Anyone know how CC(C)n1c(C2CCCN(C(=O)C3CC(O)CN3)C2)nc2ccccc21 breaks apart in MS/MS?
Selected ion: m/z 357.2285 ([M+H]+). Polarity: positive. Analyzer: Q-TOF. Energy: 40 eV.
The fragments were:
{"peakList": [[68.0500,59],[86.0606,356],[133.0770,55],[145.0750,92],[173.1080,168],[175.1239,108],[187.1240,203],[202.1339,169],[215.1547,104],[230.1293,43],[244.1817,999]]}
Ion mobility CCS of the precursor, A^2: 184.7
